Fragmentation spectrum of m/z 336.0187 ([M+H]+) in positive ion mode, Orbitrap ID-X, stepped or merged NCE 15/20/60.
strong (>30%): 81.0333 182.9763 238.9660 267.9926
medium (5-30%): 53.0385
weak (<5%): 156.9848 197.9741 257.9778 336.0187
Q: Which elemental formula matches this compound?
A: C16H11Cl2NO3
Q: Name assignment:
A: 5-(3,4-dichlorophenyl)-N-(furan-2-ylmethyl)furan-2-carboxamide
Q: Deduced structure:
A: O=C(NCc1ccco1)c1ccc(-c2ccc(Cl)c(Cl)c2)o1
